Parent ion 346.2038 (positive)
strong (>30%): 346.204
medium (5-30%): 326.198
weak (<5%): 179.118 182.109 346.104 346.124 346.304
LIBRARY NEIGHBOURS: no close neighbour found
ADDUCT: [M+H]+
CANDIDATE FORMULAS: C18H24FN5O (+0.1 ppm), C10H26ClF2N9 (-0.7 ppm), C20H28ClN3 (-1.9 ppm), C17H28FNO5 (+4.0 ppm), C15H30F3NO2S (+4.6 ppm); 13 CHNOPSFCl formulas within 5 ppm
FORMULA: C18H24FN5O
SMILES: n1(C)ccc(CN2CCCN(c3ncnc(CC)c3F)CC2)cc1=O
NAME: 4-{[4-(6-ethyl-5-fluoropyrimidin-4-yl)-1,4-diazepan-1-yl]methyl}-1-methyl-1,2-dihydropyridin-2-one
INSTRUMENT: Orbitrap ID-X
COLLISION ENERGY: 20% (normalized)
